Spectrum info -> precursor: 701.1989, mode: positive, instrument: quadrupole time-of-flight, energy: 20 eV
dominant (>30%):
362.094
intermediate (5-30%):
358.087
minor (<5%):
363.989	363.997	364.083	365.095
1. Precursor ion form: [2M+Na]+
2. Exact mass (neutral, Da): 339.1041
3. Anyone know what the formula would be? C18H17N3O2S
